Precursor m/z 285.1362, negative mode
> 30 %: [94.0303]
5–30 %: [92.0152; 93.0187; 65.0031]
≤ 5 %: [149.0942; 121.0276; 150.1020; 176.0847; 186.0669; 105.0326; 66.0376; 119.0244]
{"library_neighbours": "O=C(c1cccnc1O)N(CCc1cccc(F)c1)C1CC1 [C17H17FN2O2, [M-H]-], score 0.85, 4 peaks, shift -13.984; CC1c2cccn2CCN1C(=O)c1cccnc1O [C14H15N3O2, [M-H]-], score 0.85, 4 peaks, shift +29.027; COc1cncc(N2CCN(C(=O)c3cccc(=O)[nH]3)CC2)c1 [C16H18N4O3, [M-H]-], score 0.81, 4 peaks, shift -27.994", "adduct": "[M-H]-", "neutral_mass": "286.1430", "formula": "C15H18N4O2", "fragments": "94.0303 C5H4NO-, 92.0152 C5H2NO-", "smiles": "Cn1nc(C2CCCC2)cc1NC(=O)c1cncc(O)c1", "instrument": "Bruker timsTOF Pro 2", "collision_energy": "60 eV", "ccs": "175.9"}
